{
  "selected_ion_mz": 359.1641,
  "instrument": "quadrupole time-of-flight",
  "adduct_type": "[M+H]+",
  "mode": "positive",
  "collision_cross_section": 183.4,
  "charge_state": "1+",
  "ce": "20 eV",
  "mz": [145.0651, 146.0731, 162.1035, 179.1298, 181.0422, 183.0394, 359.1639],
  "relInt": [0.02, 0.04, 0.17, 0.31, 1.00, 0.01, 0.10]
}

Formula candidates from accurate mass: C22H24F2S (+0.4 ppm), C16H24ClFN4O2 (-1.0 ppm), C19H23ClN4O (+2.2 ppm), C12H28FN4O3PS (-9.9 ppm); 75 CHNOPSFCl formulas within 10 ppm. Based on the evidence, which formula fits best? C19H23ClN4O. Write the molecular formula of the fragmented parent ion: C19H24ClN4O+. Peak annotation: 181.0422 C10H10ClO+; 179.1298 C9H15N4+. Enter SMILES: Clc1cccc2c1OCCCC2NC1CCN(c2ncccn2)CC1.
